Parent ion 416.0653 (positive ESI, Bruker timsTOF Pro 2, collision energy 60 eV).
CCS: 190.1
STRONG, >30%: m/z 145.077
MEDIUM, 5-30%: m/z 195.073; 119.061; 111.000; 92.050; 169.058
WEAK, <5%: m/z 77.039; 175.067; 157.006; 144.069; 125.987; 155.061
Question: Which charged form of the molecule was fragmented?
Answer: [M+H]+
Question: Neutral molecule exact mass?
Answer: 415.0569
Question: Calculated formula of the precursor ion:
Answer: C17H17ClF2N3O3S+
Question: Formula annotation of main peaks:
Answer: 195.073 C10H9F2N2+; 169.058 C8H7F2N2+
Question: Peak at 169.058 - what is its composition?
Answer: C8H7F2N2+
Question: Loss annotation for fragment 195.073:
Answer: C7H8ClNO3S
Question: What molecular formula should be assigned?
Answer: C17H16ClF2N3O3S
Question: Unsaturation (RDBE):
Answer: 10
Question: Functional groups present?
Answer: methoxy, sulfonamide, benzene ring, imidazole, aryl chloride
Question: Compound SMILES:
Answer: COc1cc(Cl)ccc1S(=O)(=O)NC(C)c1nc2ccccc2n1C(F)F
